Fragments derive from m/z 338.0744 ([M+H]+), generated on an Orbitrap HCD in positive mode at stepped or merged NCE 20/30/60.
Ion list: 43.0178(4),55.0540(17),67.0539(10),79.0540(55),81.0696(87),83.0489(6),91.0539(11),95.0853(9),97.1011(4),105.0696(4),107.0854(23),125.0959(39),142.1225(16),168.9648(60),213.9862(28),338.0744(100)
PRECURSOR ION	C16H21BrNO2+
FORMULA	C16H20BrNO2
SMILES	O=C(Cc1ccc(Br)cc1)NC1CCC12CCOCC2
